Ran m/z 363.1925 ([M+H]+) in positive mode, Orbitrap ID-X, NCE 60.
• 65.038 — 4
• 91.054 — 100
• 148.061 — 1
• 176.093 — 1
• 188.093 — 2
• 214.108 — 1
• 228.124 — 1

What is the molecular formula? C20H22N6O. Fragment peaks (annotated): 91.054 C7H7+, 65.038 C5H5+. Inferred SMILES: O=C1CC(CNc2ncnc3c2ncn3C2CC2)CN1Cc1ccccc1.
